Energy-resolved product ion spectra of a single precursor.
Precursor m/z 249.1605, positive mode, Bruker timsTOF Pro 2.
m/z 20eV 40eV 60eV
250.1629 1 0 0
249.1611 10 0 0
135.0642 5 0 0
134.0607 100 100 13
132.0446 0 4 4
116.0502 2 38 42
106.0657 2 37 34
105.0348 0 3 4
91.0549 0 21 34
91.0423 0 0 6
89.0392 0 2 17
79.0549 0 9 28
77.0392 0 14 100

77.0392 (C6H5+) becomes the base peak at high energy, while 134.0607 (C8H8NO+) holds that role at low energy.
{"adduct": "[M+H]+", "formula": "C14H20N2O2", "smiles": "CNc1ccccc1C(=O)NCC1CCCOC1"}
